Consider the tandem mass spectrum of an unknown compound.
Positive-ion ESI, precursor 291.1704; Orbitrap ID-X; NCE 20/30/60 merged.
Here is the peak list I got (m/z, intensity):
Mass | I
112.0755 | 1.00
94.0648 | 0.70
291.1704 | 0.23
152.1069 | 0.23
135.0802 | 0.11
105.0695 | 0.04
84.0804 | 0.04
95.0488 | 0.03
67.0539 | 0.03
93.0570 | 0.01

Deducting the [M+H]+ adduct from the precursor gives 291.1704 - 1.0073 = 290.1631 Da.
Entry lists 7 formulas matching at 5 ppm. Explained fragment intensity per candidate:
C16H22N2O3 +0.3 ppm, 100%
C9H22N8OS -2.1 ppm, 100%
C11H23ClN6O +3.2 ppm, 93%
C10H23N6O2P +3.8 ppm, 100%
Result: C16H22N2O3 (+0.3 ppm, RDBE 7). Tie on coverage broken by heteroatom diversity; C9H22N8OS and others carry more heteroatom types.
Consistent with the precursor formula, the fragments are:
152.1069 C9H14NO+, loss of C7H9NO2
135.0802 C9H11O+, loss of C7H12N2O2
112.0755 C6H10NO+, loss of C10H13NO2
105.0695 C8H9+, loss of C8H14N2O3
94.0648 C6H8N+, loss of C10H15NO3
Substructure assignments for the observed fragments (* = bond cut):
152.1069 *NCCc1cccc(OC)c1
135.0802 *CCc1cccc(OC)c1
112.0755 *C1CC2OCCC2N1
105.0695 *CCc1cccc(*)c1
The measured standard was rac-(3aR,5R,6aR)-N-[2-(3-methoxyphenyl)ethyl]-hexahydro-2H-furo[3,2-b]pyrrole-5-carboxamide (C16H22N2O3), SMILES COc1cccc(CCNC(=O)C2CC3OCCC3N2)c1.
